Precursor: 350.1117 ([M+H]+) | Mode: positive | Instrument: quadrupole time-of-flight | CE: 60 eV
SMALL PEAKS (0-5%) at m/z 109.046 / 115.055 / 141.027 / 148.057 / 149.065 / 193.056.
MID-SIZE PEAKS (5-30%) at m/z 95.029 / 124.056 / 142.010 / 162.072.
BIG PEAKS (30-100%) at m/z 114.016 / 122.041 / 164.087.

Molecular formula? C17H14F3N3O2. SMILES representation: O=C(NC1CCCN(c2ccccc2F)C1=O)c1ncc(F)cc1F.
